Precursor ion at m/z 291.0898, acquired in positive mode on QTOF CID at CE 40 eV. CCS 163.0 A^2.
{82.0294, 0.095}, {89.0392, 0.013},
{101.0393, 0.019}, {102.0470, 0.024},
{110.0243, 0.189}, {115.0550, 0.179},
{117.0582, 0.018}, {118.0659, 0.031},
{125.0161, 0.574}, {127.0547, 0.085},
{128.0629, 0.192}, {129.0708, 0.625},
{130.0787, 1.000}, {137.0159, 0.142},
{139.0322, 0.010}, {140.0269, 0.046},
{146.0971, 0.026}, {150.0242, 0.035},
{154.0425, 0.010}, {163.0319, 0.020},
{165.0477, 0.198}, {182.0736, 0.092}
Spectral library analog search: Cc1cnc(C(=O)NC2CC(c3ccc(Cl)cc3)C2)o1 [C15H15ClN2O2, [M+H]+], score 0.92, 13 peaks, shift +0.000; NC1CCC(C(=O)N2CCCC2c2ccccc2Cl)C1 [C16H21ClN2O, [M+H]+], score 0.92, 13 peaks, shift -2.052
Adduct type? [M+H]+
Which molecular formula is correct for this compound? C15H15ClN2O2
Suggested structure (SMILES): O=C(Cc1ccon1)NCC1(c2ccccc2Cl)CC1
Which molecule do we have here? N-{[1-(2-chlorophenyl)cyclopropyl]methyl}-2-(1,2-oxazol-3-yl)acetamide
